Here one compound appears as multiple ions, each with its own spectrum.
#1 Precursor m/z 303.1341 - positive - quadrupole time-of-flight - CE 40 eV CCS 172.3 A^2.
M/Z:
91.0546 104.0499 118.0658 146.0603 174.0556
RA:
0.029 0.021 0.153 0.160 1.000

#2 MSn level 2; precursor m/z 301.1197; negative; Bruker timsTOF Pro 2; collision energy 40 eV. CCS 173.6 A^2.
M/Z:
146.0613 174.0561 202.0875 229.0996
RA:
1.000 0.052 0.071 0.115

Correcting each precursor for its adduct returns 302.1268 from 303.1341 as [M+H]+, 302.1270 from 301.1197 as [M-H]-.
- What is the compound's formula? C16H18N2O4
- Assign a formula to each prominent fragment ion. from the [M+H]+ precursor, 174.0556 C10H8NO2+, 146.0603 C9H8NO+, 118.0658 C8H8N+
- Molecular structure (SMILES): O=C(O)CCN(C(=O)c1ccc2c(c1)CCC(=O)N2)C1CC1
